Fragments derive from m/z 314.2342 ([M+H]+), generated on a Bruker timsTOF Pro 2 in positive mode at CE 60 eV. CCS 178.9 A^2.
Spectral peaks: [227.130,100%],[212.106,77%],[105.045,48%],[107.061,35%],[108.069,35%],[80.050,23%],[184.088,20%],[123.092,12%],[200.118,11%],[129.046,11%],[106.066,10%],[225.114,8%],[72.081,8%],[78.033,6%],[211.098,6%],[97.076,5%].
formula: C18H27N5
precursor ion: C18H28N5+
fragments: 227.130 C13H15N4+; 212.106 C12H12N4+; 200.118 C12H14N3+; 184.088 C11H10N3+; 108.069 C6H8N2+; 107.061 C6H7N2+; 105.045 C6H5N2+; 80.050 C5H6N+
rdbe: 8
smiles: CCc1cc(N(CCN(C)C)C(C)C)nc(-c2ccncc2)n1
